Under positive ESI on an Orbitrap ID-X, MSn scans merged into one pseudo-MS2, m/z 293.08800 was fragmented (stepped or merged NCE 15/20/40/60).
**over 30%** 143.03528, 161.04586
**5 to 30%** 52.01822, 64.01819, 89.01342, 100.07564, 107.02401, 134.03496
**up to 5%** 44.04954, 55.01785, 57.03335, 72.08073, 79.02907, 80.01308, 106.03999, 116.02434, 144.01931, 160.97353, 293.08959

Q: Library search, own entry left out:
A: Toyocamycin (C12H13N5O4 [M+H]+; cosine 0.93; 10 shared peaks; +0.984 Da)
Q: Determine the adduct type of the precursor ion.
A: [M+H]+
Q: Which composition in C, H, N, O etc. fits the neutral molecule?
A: C12H12N4O5
Q: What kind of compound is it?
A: Nucleosides, nucleotides, and analogues / Pyrrolopyrimidine nucleosides and nucleotides
Q: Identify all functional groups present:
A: alcohol; nitrile; pyrimidine
Q: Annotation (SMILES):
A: N#Cc1cn(C2OC(CO)C(O)C2O)c2nc[nH]c(=O)c12
Q: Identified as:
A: Jaspamycin
